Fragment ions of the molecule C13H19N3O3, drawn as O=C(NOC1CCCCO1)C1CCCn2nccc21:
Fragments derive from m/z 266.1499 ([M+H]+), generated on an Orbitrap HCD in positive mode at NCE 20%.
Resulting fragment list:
69.0333;51 (C4H5O+)
85.0646;121 (C5H9O+)
96.0442;81 (C5H6NO+)
121.0759;290 (C7H9N2+)
164.0817;999 (C8H10N3O+)
182.0923;541 (C8H12N3O2+)
266.1499;286 (C13H20N3O3+)
